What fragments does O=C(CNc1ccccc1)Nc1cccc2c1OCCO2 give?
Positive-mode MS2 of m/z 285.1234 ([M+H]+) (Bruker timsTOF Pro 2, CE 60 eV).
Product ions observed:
peak_mz = [77.039,79.054,80.049,90.032,93.058,96.044,106.065,124.042,152.072];
intensity = [77,27,4,3,2,4,100,2,3];
CCS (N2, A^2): 166.9
